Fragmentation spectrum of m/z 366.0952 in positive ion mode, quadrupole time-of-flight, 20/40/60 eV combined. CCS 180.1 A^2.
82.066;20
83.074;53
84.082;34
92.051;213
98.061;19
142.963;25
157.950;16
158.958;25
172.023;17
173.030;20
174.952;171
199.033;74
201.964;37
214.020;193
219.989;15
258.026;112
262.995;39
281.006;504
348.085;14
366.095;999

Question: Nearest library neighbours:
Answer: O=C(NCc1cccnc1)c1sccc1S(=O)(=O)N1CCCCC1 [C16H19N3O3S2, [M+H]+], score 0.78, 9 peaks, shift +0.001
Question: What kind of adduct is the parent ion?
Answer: [M+H]+
Question: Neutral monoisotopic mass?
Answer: 365.0868
Question: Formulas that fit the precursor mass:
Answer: C11H21ClFNO9 (-2.6 ppm), C16H19N3O3S2 (+3.1 ppm), C19H13ClFN5 (+9.8 ppm); 120 CHNOPSFCl formulas within 10 ppm
Question: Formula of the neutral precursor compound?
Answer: C16H19N3O3S2
Question: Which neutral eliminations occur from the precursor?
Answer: C5H11N (piperidine) to 281.006
Question: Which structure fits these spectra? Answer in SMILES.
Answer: O=C(NCc1ccccn1)c1sccc1S(=O)(=O)N1CCCCC1
Question: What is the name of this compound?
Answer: 3-(piperidine-1-sulfonyl)-N-[(pyridin-2-yl)methyl]thiophene-2-carboxamide
